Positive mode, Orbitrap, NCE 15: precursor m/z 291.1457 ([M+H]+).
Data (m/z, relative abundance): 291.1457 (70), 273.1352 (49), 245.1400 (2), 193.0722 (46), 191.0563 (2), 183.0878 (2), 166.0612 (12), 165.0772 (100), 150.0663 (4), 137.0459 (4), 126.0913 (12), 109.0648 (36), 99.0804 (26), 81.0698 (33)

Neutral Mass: 290.1379
Precursor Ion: C14H19N4O3+
Neutral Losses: H2O (water) to 273.1352
Formula: C14H18N4O3
Groups: alcohol
Smiles: CCOc1cnc(-c2noc(C3(O)CCCCC3)n2)cn1
